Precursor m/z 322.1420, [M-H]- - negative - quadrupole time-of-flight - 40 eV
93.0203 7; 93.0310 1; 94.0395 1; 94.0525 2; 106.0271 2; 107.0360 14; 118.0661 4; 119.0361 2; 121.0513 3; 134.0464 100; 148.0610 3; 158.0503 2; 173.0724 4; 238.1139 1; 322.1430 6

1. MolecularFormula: C16H17N7O
2. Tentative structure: CN1C(=O)CC(CNc2nccn3cnnc23)C1c1cccnc1
